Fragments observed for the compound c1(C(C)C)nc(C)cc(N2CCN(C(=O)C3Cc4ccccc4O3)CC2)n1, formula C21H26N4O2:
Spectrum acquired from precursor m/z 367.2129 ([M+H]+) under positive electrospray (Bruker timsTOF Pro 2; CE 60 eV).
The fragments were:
ions:
  91.055: 56
  103.055: 38
  136.096: 45
  162.103: 29
  164.119: 47
  165.126: 33
  178.135: 100
  221.177: 38
CCS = 192.4
